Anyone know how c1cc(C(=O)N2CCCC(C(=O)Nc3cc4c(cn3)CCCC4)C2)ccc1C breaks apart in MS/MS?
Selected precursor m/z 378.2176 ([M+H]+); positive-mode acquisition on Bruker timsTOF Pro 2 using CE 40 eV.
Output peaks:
mz,intensity
91.055,84
119.050,999
149.108,84
202.123,47
230.118,33
242.166,35
249.139,24
Ion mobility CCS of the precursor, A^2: 197.2
